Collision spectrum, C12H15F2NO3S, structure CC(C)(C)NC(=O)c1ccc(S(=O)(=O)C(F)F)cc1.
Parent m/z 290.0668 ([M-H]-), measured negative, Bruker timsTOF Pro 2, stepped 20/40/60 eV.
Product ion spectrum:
**m (5-30%)** 76.0319
**s (30-100%)** 114.9675	139.9938	190.9984	290.0670
Collision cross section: 163.4
